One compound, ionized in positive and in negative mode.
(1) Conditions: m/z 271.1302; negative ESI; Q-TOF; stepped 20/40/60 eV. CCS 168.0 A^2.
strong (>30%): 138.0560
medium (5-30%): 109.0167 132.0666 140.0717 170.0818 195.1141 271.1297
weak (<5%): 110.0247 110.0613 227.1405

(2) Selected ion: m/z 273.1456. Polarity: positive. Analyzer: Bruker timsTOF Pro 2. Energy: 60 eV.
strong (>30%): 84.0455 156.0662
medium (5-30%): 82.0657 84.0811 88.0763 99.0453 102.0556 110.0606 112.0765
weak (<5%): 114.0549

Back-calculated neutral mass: 272.1375 from 271.1302 as [M-H]-; 272.1383 from 273.1456 as [M+H]+.
What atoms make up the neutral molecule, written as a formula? C12H20N2O5
Assign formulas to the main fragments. from the [M-H]- precursor, 170.0818 C8H12NO3-, 140.0717 C7H10NO2-, 138.0560 C7H8NO2-, 132.0666 C5H10NO3-, 109.0167 C5H3NO2-
Annotation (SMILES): CCN1CC(C(=O)N(CCOC)CC(=O)O)CC1=O
Proposed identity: 2-[1-(1-ethyl-5-oxopyrrolidin-3-yl)-N-(2-methoxyethyl)formamido]acetic acid
